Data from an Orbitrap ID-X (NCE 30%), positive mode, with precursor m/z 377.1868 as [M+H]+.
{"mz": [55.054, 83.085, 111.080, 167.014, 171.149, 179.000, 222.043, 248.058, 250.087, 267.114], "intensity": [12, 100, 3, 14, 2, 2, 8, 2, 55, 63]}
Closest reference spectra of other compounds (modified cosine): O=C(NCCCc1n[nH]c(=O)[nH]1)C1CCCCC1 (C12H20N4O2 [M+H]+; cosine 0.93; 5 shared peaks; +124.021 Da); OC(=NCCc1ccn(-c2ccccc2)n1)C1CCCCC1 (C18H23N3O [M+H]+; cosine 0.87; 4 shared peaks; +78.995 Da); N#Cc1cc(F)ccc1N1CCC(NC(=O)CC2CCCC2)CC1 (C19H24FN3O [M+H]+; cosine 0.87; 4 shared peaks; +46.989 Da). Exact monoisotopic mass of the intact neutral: 376.1798. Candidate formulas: C20H25FN2O4 (-0.8 ppm), C17H26F2N2O5 (-3.9 ppm), C13H30F2N4O2S2 (+4.5 ppm), C16H32F3O2PS (-4.6 ppm); 39 CHNOPSFCl formulas within 5 ppm. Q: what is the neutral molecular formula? C20H25FN2O4. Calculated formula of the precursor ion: C20H26FN2O4+. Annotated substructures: carboxylic acid, amide, benzene ring, piperidine, aryl fluoride. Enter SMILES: O=C(O)c1ccc(C(=O)N2CCC(NC(=O)C3CCCCC3)CC2)c(F)c1.
